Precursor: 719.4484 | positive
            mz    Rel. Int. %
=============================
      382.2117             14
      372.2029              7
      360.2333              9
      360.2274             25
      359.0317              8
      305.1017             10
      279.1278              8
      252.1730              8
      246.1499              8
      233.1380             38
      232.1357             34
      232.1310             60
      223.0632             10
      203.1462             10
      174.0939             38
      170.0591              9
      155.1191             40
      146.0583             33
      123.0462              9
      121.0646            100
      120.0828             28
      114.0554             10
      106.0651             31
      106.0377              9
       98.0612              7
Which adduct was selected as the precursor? [2M+H]+. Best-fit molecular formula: C20H29N3O3. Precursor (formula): C40H59N6O6+. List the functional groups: lactam; methoxy; urea; benzene ring. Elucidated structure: C1C(=O)N(C)CC1NC(=O)NCC1(c2ccc(OC)cc2)CCCCC1. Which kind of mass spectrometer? Bruker timsTOF Pro 2. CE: 60 eV. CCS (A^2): 256.9.
